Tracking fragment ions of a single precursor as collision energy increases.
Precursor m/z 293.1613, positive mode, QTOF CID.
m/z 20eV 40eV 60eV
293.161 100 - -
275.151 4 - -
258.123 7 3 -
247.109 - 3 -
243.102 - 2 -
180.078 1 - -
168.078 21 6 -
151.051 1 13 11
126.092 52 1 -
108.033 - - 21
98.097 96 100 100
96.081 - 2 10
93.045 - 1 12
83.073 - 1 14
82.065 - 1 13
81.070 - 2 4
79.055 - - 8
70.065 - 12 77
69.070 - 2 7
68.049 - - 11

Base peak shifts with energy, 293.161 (C14H21N4O3+) first, then 98.097 (C6H12N+) at the top of the ramp.
ADDUCT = [M+H]+
FORMULA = C14H20N4O3
SMILES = COc1ncc(NC(=O)C2(C)CCCNC2)cc1C(N)=O
NAME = 2-methoxy-5-(3-methylpiperidine-3-amido)pyridine-3-carboxamide
